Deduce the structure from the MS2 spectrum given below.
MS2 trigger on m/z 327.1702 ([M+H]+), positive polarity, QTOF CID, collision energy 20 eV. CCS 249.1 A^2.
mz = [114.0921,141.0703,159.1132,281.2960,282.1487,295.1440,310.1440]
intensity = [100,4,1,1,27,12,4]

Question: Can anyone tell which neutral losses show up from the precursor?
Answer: H3N (ammonia) to 310.1440, CH4O (methanol) to 295.1440, CH3NO (formamide (or NH3 + CO)) to 282.1487
Question: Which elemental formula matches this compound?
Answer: C19H22N2O3
Question: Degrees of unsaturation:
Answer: 10
Question: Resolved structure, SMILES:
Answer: COCC1(C(N)=O)CCCN1C(=O)Cc1cccc2ccccc12
